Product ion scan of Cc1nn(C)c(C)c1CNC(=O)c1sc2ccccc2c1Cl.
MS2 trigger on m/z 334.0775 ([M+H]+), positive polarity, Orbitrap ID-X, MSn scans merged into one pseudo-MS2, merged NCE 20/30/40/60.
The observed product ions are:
334.077 205
194.966 51
123.091 999
111.091 97
56.049 532
42.034 37
